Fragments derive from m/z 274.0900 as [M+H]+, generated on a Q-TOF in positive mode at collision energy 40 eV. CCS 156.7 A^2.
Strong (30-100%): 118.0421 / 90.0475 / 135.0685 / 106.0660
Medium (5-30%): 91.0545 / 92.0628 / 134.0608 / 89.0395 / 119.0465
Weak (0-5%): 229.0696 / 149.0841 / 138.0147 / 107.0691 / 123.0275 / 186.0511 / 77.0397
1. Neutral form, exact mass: 273.0823
2. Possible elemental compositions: C6H17FN5O2PS (+1.0 ppm), C15H15NO2S (+1.4 ppm), C12H13F2NO4 (+5.3 ppm), C9H18Cl2FN3O (+6.0 ppm), C10H15F4NOS (+6.1 ppm); 28 CHNOPSFCl formulas within 10 ppm
3. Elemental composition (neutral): C15H15NO2S
4. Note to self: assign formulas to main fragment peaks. 135.0685 C8H9NO+, 118.0421 C8H6O+, 90.0475 C7H6+
5. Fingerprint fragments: 77.0397 = phenyl
6. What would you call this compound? 4-{[(3-methoxyphenyl)sulfanyl]methyl}benzamide
7. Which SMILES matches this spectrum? COc1cccc(SCc2ccc(C(N)=O)cc2)c1
